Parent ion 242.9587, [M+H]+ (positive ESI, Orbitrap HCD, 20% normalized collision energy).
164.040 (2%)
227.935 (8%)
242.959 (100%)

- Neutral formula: C8H7BrN2S
- Proposed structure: CSc1nc2ccc(Br)cc2[nH]1
